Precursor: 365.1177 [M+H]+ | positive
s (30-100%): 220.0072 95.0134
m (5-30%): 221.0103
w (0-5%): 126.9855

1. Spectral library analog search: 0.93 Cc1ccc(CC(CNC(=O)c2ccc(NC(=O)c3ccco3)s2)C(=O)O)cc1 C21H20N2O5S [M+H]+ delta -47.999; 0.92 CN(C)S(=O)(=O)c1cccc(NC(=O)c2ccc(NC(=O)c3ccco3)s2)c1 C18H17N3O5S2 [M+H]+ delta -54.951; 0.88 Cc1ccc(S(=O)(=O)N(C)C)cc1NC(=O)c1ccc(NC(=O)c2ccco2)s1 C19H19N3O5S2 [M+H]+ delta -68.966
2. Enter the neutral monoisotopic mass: 364.1093
3. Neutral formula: C17H20N2O5S
4. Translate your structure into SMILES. COC(=O)C(CC(C)C)NC(=O)c1ccc(NC(=O)c2ccco2)s1
5. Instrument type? Bruker timsTOF Pro 2
6. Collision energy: stepped 20/40/60 eV
7. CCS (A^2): 278.4
